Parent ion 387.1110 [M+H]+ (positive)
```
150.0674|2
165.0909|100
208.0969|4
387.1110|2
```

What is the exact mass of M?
386.1033
Possible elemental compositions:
C20H19ClN2O4 (+1.0 ppm), C16H23ClF3O3P (+3.1 ppm), C14H20F2O10 (+3.3 ppm); 83 CHNOPSFCl formulas within 5 ppm
MolecularFormula:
C20H19ClN2O4
Precursor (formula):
C20H20ClN2O4+
Main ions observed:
208.0969 C11H14NO3+, 165.0909 C10H13O2+
Compound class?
Benzene and substituted derivatives
Give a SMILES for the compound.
c1(-c2ccccc2Cl)cc(C(=O)NCCc2ccc(OC)c(OC)c2)no1
Instrument:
Orbitrap ID-X
Which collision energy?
20% (normalized)
